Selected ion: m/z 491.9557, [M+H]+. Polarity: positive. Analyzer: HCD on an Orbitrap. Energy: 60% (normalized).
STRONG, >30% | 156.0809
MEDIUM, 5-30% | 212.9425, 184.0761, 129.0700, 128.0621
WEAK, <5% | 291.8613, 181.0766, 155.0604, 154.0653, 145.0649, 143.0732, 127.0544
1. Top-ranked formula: C19H15Br2N3O3
2. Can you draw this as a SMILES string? O=C(CNc1ccc2ccccc2c1)NN=Cc1cc(Br)c(O)c(Br)c1O
